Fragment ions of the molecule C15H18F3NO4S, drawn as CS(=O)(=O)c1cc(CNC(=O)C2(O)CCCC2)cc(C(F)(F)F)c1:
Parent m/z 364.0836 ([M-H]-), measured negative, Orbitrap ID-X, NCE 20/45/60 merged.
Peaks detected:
- peak 78.9854 26 = CH3O2S-
- peak 83.0499 8 = C5H7O-
- peak 160.0135 19
- peak 188.0688 81 = C9H9F3N-
- peak 223.0041 47
- peak 252.0313 21 = C9H9F3NO2S-
- peak 364.0837 100 = C15H17F3NO4S-
